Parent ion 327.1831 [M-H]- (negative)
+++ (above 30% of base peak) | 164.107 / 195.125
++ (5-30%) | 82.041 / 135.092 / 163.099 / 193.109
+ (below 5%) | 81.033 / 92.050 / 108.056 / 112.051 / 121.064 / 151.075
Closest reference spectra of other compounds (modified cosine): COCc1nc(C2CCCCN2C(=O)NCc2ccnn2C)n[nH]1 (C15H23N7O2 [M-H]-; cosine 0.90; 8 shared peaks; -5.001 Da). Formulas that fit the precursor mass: C18H24N4O2 (+1.4 ppm), C17H29ClN2O2 (-4.2 ppm), C12H26F2N4O4 (-5.6 ppm), C15H28N4O2S (-8.9 ppm); 30 CHNOPSFCl formulas within 10 ppm. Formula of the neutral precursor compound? C18H24N4O2. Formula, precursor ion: C18H23N4O2-. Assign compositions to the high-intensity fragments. 195.125 C9H15N4O-, 193.109 C9H13N4O-, 164.107 C10H14NO-, 163.099 C8H11N4-, 135.092 C8H11N2-, 112.051 C4H6N3O-, 108.056 C5H6N3-, 82.041 C3H4N3-. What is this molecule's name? 1-{2-[3-(methoxymethyl)-1H-1,2,4-triazol-5-yl]piperidin-1-yl}-2-(2-methylphenyl)ethan-1-one. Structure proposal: COCc1n[nH]c(C2CCCCN2C(=O)Cc2ccccc2C)n1. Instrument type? Bruker timsTOF Pro 2. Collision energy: 60 eV. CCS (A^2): 183.6.
